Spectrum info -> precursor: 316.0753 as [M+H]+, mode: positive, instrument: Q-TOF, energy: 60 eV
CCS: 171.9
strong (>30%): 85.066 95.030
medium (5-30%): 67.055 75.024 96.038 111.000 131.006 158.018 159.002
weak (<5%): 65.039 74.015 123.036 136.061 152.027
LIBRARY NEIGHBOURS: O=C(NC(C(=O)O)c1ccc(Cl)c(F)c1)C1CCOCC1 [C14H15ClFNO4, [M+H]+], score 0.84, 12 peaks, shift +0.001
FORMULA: C14H15ClFNO4
SMILES: O=C(NC(C(=O)O)c1ccc(Cl)c(F)c1)C1CCCCO1
